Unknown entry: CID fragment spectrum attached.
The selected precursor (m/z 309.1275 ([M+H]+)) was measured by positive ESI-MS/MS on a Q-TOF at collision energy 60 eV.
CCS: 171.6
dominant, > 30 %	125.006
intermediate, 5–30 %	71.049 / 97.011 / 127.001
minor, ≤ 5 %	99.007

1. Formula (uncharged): C15H20N2O3S
2. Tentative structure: c1(C)ccc(C(=O)N2CCN(C(=O)C3CCCO3)CC2)s1
